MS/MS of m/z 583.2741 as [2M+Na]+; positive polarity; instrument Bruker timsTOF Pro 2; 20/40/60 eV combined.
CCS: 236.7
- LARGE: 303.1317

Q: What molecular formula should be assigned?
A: C14H20N2O4
